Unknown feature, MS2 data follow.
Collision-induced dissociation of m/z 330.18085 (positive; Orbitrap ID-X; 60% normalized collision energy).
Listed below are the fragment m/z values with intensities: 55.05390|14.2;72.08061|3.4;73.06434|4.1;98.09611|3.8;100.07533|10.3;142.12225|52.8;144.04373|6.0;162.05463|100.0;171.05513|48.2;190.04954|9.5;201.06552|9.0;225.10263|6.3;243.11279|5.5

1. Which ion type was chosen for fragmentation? [M+H]+
2. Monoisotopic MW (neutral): 329.1739
3. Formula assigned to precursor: C18H24N3O3+
4. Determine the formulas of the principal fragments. 171.05513 C10H7N2O+, 142.12225 C8H16NO+, 55.05390 C4H7+
5. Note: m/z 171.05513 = C10H7N2O+
6. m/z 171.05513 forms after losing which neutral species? C8H17NO2
7. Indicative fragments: 100.07533 = methylene-morpholinium
8. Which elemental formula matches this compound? C18H23N3O3
9. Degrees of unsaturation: 9
10. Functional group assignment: amide, tertiary amine, benzene ring, pyridine, morpholine
11. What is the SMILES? O=C(NCCCCN1CCOCC1)c1cc(=O)c2ccccc2[nH]1
